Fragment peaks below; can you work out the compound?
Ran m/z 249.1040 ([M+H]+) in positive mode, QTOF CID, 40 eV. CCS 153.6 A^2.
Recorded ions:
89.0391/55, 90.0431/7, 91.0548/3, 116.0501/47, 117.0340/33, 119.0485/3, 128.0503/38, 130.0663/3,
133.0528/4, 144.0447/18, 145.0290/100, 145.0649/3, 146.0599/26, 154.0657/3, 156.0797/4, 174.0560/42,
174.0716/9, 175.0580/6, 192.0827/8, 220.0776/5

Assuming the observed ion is [M+H]+, M is 249.1040 - 1.0073 = 248.0967 Da.
17 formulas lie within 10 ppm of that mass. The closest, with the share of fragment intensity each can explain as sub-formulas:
C14H17O2P +0.4 ppm, 46%
C13H13FN2O2 +2.5 ppm, 89%
C13H16N2OS -6.5 ppm, 50%
C16H12N2O +7.1 ppm, 48%
C6H10F2N8O +8.7 ppm, 45%
With C13H13FN2O2, the peak at m/z 145.0290 becomes C9H5O2+; with C13H16N2OS it stays unassigned.
Scoring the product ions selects C13H13FN2O2 (mass error +2.5 ppm, RDBE 8).
With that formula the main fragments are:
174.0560 C10H8NO2+, loss of C3H6FN
146.0599 C9H8NO+, loss of C4H6FNO
145.0290 C9H5O2+, loss of C4H9FN2
128.0503 C6H7FNO+, loss of C7H7NO
117.0340 C8H5O+, loss of C5H9FN2O
116.0501 C5H7FNO+, loss of C8H7NO
89.0391 C7H5+, loss of C6H9FN2O2
Confirmed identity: 4-(3-fluoroazetidine-1-carbonyl)-1,2,3,4-tetrahydroisoquinolin-1-one, C13H13FN2O2, O=C1NCC(C(=O)N2CC(F)C2)c2ccccc21
